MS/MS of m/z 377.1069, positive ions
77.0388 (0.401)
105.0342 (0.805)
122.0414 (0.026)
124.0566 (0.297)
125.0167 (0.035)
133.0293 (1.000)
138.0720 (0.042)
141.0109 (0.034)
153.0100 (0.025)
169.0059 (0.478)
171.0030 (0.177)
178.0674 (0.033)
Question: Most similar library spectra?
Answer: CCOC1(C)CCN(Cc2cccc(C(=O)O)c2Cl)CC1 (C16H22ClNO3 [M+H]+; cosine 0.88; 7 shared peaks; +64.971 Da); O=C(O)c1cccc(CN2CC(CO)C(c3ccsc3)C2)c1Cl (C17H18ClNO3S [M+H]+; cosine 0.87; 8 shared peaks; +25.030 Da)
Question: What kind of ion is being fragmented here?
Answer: [M+H]+
Question: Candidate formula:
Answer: C19H18ClFN2O3
Question: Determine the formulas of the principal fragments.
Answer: 138.0720 C8H9FN+, 124.0566 C7H7FN+, 77.0388 C6H5+
Question: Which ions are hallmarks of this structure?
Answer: 77.0388 = phenyl
Question: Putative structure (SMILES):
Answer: CN(Cc1cccc(C(=O)O)c1Cl)C1CCN(c2ccccc2F)C1=O
Question: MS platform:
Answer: Bruker timsTOF Pro 2
Question: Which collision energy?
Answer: 60 eV
Question: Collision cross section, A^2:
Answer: 186.9
